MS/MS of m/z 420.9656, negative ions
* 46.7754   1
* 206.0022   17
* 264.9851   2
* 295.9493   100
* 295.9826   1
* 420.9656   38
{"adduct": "[M-H]-", "formula": "C16H11ClN4O2S3", "smiles": "O=S1(=O)N=C(Nc2nnc(SCc3ccccc3Cl)s2)c2ccccc21", "name": "N-{5-[(2-chlorobenzyl)sulfanyl]-1,3,4-thiadiazol-2-yl}-1,2-benzothiazol-3-amine 1,1-dioxide", "instrument": "Orbitrap ID-X", "collision_energy": "NCE 20%"}
